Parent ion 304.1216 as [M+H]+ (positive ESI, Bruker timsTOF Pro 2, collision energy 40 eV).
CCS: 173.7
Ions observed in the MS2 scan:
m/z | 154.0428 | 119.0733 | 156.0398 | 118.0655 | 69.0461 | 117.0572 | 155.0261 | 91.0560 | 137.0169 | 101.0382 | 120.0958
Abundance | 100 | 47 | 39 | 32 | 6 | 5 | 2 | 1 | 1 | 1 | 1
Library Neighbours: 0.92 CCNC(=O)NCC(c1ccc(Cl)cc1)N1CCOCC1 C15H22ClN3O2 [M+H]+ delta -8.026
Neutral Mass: 303.1138
Candidate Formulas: C16H18ClN3O (+1.6 ppm), C13H19ClFN3O2 (-2.2 ppm), C13H18FNO6 (+8.3 ppm), C17H21NS2 (+9.2 ppm); 39 CHNOPSFCl formulas within 10 ppm
Formula: C16H18ClN3O
Fragments: 154.0428 C8H9ClN+; 119.0733 C8H9N+; 118.0655 C8H8N+; 117.0572 C8H7N+; 69.0461 C3H5N2+
Smiles: C=CCCC(=O)NCC(c1ccc(Cl)cc1)n1ccnc1
